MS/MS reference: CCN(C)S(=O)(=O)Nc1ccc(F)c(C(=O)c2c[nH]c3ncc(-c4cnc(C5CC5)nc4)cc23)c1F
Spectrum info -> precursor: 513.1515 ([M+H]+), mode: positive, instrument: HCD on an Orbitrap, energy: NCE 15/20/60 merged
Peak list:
[60.0805,36];
[128.0306,27];
[212.1061,19];
[236.1061,100];
[263.0932,31];
[390.1167,13];
[454.0778,28];
[513.1510,23]
